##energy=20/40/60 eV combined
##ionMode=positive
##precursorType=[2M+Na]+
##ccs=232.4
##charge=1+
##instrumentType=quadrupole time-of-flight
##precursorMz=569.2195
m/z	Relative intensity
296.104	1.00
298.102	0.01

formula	C11H19N3O3S
